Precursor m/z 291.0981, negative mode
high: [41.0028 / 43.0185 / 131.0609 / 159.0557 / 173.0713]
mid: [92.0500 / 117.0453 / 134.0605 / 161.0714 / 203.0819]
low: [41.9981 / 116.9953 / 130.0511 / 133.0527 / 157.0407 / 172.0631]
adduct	[M-H]-
formula	C14H16N2O5
precursor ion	C14H15N2O5-
smiles	CC(=O)Nc1ccc(C(=O)N2CCOC(C(=O)O)C2)cc1
instrument	Orbitrap ID-X
collision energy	NCE 60%
